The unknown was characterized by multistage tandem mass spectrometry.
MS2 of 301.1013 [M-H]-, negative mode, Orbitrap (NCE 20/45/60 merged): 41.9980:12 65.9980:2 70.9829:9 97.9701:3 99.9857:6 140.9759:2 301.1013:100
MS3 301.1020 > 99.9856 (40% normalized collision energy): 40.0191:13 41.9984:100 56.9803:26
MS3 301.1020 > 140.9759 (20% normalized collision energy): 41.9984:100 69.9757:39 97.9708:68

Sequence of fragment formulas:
C16H17N2O2S- -(C13H15NO)-> C3H2NOS-
C16H17N2O2S- -(C12H16)-> C4HN2O2S-
- Elemental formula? C16H18N2O2S
- SMILES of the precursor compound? Cc1cccc(C2CCCN2C(=O)c2csc(=O)[nH]2)c1C
